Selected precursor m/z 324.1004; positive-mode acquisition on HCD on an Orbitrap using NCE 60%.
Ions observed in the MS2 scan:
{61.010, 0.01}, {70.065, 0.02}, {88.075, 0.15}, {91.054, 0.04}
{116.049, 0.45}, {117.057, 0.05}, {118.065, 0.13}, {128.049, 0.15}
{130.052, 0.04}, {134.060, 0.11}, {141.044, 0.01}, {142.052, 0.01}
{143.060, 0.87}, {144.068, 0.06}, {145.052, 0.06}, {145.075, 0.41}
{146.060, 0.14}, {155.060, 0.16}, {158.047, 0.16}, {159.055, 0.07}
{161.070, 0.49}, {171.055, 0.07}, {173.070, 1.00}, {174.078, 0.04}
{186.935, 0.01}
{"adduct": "[M+H]+", "neutral_mass": "323.0940", "precursor_ion": "C14H18N3O4S+", "fragments": "173.070 C10H9N2O+; 161.070 C9H9N2O+; 155.060 C10H7N2+; 146.060 C9H8NO+; 145.075 C9H9N2+; 143.060 C9H7N2+; 116.049 C8H6N+; 88.075 C4H10NO+", "formula": "C14H17N3O4S", "rdbe": "8", "groups": "methoxy, aniline nitrogen, sulfonamide, benzene ring, pyridine, morpholine", "smiles": "COc1ccc2cccc(NS(=O)(=O)N3CCOCC3)c2n1"}
